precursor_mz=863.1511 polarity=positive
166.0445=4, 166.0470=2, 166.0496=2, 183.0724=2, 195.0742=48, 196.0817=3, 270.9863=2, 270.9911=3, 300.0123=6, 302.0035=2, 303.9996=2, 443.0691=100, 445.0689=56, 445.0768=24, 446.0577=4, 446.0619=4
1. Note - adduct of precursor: [2M+Na]+
2. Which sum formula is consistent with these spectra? C18H21BrN4O3
3. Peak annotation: 195.0742 C7H12N2NaO3+
4. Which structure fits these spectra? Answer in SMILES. COC(=O)CCCNC(=O)N1CCc2[nH]cnc2C1c1ccc(Br)cc1
5. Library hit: methyl 4-{[4-(4-bromophenyl)-1H,4H,5H,6H,7H-imidazo[4,5-c]pyridine-5-carbonyl]amino}butanoate
6. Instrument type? Bruker timsTOF Pro 2
7. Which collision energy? 60 eV
8. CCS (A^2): 270.5
